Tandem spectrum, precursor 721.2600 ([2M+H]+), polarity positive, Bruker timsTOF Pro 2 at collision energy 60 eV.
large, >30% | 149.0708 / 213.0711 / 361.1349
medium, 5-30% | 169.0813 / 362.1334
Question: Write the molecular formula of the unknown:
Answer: C17H20N4O3S
Question: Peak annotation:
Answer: 149.0708 C8H9N2O+
Question: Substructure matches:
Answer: carboxylic acid; amide; piperidine; pyrazole; thiazole
Question: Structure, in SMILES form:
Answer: O=C(O)c1cnc(C2CCN(C(=O)c3n[nH]c4c3CCCC4)CC2)s1
